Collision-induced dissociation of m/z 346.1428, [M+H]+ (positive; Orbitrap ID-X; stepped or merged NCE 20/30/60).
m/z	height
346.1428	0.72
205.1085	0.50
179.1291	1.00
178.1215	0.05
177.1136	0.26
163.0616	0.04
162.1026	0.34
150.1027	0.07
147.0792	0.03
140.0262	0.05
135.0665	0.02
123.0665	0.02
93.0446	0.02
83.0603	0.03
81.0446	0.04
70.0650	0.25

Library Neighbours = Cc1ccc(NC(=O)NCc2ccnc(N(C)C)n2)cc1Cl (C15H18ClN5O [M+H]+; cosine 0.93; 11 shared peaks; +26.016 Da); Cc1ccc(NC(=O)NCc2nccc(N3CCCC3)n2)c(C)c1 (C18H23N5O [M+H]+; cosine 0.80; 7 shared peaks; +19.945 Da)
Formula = C17H20ClN5O
Fragments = 205.1085 C10H13N4O+; 179.1291 C9H15N4+; 177.1136 C9H13N4+; 162.1026 C9H12N3+; 70.0650 C4H8N+
Diagnostic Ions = 70.0650 = pyrrolinium (proline/pyrrolidine immonium)
Smiles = Cc1ccc(NC(=O)NCc2ccnc(N3CCCC3)n2)c(Cl)c1
